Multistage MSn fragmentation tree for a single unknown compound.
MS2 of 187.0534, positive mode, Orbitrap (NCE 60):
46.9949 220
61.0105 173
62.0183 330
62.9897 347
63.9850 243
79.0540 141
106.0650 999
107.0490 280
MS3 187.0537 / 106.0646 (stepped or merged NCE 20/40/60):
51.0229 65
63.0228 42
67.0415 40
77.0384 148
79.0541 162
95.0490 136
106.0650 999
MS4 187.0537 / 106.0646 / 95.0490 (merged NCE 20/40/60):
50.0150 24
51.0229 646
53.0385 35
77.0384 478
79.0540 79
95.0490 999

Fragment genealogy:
C7H11N2O2S+, minus H3NO2S gives C7H8N+
Identify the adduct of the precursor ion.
[M+H]+
Identify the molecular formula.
C7H10N2O2S
Which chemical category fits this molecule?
Benzene and substituted derivatives / Benzenesulfonamides
What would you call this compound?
mafenide
In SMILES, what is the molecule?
NCc1ccc(S(N)(=O)=O)cc1
